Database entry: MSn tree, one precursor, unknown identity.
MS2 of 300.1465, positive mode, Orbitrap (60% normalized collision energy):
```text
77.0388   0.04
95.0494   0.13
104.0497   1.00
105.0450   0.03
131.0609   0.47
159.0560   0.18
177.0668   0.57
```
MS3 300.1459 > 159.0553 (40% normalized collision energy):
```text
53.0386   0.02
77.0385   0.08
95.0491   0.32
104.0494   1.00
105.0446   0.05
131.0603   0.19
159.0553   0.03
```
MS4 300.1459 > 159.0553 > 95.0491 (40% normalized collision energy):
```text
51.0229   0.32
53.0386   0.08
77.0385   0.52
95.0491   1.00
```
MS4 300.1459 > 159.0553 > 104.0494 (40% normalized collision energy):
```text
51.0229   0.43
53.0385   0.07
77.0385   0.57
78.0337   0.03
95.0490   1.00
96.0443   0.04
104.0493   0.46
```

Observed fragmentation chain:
C15H18N5O2+ -(C6H11N3O)-> C9H7N2O+ -(C2HNO)-> C7H6N+
- Which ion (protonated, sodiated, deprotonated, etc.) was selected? [M+H]+
- Which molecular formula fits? C15H17N5O2
- 2D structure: CCc1noc(CN(C)C(=O)c2cc(C)cc3cn[nH]c23)n1
